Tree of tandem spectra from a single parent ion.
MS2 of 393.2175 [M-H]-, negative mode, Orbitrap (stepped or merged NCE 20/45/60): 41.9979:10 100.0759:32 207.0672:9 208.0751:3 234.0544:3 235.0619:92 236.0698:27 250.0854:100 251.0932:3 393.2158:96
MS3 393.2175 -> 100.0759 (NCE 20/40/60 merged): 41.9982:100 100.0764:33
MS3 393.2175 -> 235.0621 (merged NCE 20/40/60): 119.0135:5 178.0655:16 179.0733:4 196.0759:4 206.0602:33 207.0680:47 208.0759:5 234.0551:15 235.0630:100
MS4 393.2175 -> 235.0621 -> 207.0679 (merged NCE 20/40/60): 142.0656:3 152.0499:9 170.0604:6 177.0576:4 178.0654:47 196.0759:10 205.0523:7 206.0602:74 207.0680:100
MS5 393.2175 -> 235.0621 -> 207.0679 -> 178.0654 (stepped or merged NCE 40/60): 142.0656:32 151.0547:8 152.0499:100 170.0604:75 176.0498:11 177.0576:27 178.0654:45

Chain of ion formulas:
C24H29N2O3- -(C19H19NO2)-> C5H10NO-
State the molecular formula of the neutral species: C24H30N2O3
Resolved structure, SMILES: CCOc1ccc(C(CNC(=O)CC(C)C)c2c[nH]c3ccccc23)cc1OC
